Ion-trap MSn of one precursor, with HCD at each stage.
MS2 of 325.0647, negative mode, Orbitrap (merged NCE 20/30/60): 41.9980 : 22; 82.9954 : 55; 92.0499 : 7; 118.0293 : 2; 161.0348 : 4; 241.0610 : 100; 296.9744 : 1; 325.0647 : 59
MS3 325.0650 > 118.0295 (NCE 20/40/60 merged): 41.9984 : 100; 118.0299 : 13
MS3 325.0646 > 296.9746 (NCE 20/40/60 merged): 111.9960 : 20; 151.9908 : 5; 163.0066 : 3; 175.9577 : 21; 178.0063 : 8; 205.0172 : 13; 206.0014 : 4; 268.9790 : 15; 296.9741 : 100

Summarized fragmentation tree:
C17H13N2O3S- -(C10H9NO2S)-> C7H4NO-
ADDUCT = [M-H]-
FORMULA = C17H14N2O3S
SMILES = O=C(NCc1ccco1)c1cccc(NC(=O)c2cccs2)c1
